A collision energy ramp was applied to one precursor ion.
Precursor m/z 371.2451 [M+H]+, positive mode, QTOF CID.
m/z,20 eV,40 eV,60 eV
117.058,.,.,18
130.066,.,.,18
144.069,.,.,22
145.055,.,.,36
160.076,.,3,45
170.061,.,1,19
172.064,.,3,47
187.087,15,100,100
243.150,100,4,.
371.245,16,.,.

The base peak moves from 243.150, C15H19N2O+, at the lowest energy to 187.087, C11H11N2O+, at the highest.
{"fragments": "243.150 C15H19N2O+; 187.087 C11H11N2O+; 172.064 C10H8N2O+; 170.061 C11H8NO+; 144.069 C9H8N2+; 117.058 C8H7N+", "formula": "C21H30N4O2", "smiles": "COc1cccc(-c2nn(C(C)(C)C)cc2CN2CCC(CC(N)=O)C2)c1"}
